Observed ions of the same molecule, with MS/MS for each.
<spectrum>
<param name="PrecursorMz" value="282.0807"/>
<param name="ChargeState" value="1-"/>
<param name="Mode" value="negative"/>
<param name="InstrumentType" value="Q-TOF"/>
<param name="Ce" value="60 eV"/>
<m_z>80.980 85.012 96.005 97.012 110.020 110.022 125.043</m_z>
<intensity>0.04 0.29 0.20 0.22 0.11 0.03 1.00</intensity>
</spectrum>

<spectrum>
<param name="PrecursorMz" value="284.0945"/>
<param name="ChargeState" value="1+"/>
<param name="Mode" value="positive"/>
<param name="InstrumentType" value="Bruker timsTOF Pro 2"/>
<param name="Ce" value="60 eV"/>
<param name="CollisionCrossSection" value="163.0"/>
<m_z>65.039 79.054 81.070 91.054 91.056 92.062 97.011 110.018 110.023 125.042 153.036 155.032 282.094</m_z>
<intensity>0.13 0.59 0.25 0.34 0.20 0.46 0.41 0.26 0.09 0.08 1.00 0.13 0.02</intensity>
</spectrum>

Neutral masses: 283.0880 from 282.0807 as [M-H]-; 283.0872 from 284.0945 as [M+H]+.
Empirical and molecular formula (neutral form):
C13H17NO4S
Exercise: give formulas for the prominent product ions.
from the [M-H]- precursor, 125.043 C7H9S-; 110.020 C6H6S-; 97.012 C5H5S-; 96.005 C5H4S-
Give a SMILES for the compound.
CCc1cc(C(=O)N2CCOCC2C(=O)O)sc1C
Can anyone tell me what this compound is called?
4-(4-ethyl-5-methylthiophene-2-carbonyl)morpholine-3-carboxylic acid
